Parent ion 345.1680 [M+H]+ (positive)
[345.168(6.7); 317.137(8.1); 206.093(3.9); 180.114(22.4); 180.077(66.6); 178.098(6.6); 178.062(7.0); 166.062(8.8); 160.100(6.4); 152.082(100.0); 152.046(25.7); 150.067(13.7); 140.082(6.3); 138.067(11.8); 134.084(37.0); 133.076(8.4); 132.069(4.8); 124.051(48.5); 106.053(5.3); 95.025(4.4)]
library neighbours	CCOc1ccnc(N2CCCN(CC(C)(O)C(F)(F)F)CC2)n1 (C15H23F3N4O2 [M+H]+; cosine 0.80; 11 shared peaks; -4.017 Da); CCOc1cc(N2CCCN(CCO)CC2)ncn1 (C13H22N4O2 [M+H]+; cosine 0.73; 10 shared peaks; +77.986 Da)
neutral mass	344.1597
formula	C16H20N6O3
precursor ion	C16H21N6O3+
smiles	CCOc1ccnc(N2CCCN(c3ccc([N+](=O)[O-])cn3)CC2)n1
instrument	Bruker timsTOF Pro 2
collision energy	40 eV
ccs	176.2
